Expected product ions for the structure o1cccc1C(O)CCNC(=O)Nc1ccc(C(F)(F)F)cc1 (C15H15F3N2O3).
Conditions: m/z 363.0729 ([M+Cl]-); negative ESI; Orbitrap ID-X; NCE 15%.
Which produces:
44.0137 3
160.0372 100
166.0501 9
327.0952 76
363.0719 71
